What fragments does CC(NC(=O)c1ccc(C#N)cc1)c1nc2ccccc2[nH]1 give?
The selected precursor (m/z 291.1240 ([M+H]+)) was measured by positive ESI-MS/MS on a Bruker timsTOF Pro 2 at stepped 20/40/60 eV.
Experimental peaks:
msms = {65.0383: 3.3, 92.0494: 17.1, 102.0338: 7.0, 119.0608: 6.4, 130.0287: 7.5, 145.0765: 100.0, 291.1243: 25.4}
